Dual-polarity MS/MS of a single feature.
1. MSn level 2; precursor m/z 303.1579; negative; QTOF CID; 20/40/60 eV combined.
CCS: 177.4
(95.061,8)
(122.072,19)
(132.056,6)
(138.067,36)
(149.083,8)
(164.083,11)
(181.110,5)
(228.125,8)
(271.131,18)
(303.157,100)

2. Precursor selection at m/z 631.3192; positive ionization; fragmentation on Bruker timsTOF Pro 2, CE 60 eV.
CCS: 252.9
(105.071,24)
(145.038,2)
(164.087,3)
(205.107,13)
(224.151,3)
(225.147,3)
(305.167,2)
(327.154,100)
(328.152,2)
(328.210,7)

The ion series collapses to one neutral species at 304.1652 from 303.1579 as [M-H]-, 304.1650 from 631.3192 as [2M+Na]+.
Formula: C14H20N6O2
Fragments: from the [2M+Na]+ precursor, 327.154 C14H20N6NaO2+, 205.107 C8H14N4NaO+
Smiles: CCc1cc(C(=O)N2CC(OC)CC2c2nc(C)n[nH]2)[nH]n1
Name: 5-[(2S,4R)-1-(3-ethyl-1H-pyrazole-5-carbonyl)-4-methoxypyrrolidin-2-yl]-3-methyl-1H-1,2,4-triazole
